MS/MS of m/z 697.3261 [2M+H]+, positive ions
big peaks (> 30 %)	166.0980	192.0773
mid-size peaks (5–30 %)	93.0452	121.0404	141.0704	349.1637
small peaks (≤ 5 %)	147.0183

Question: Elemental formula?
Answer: C20H20N4O2
Question: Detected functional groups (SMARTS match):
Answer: amide; urea; benzene ring; pyridine
Question: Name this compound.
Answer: N,N-dimethyl-4-({[(naphthalen-2-yl)methyl]carbamoyl}amino)pyridine-2-carboxamide
Question: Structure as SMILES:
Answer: CN(C)C(=O)c1cc(NC(=O)NCc2ccc3ccccc3c2)ccn1
Question: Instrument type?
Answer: Bruker timsTOF Pro 2
Question: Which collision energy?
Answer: 60 eV
Question: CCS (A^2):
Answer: 255.4
